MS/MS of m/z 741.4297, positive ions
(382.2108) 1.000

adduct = [2M+Na]+
formula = C20H29N3O3
fragments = 382.2108 C20H29N3NaO3+
instrument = Bruker timsTOF Pro 2
collision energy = 20/40/60 eV combined
ccs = 275.8
